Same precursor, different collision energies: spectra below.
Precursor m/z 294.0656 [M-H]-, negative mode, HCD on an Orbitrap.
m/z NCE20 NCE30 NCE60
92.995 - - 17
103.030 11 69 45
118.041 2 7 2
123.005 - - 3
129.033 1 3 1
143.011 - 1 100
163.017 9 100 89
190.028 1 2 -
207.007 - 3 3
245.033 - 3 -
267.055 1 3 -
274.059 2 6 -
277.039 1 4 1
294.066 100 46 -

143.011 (C7H2F3-) becomes the base peak at high energy, while 294.066 (C14H8F4N3-) holds that role at low energy.
1. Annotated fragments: 163.017 C7H3F4-, 143.011 C7H2F3-, 103.030 C6H3N2-
2. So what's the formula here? C14H9F4N3
3. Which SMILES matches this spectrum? c1cc(NCc2cc(F)cc(C(F)(F)F)c2)cnc1C#N
